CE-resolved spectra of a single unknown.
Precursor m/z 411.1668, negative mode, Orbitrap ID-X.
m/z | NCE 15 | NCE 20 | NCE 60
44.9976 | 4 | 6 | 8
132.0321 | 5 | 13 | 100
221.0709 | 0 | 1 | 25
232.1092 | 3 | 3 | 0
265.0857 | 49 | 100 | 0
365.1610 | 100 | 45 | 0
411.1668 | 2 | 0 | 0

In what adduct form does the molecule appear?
[M+HCOO]-
Empirical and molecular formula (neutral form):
C20H22N4O3
Translate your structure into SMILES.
O=C(NCc1ccccc1)Nc1ccc2onc(CN3CCOCC3)c2c1
